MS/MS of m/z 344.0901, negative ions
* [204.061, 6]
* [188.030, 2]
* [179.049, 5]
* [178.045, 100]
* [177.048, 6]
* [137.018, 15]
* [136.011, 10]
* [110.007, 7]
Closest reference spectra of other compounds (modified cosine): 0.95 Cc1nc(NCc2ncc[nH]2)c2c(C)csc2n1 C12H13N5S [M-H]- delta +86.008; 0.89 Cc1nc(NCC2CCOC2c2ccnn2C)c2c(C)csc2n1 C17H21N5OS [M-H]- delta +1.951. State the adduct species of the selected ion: [M-H]-. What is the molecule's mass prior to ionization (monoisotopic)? 345.0970. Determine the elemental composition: C17H19N3OS2. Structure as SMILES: Cc1nc(NCCS(=O)Cc2ccccc2)c2c(C)csc2n1. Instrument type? Bruker timsTOF Pro 2. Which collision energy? 60 eV. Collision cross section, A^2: 179.7.
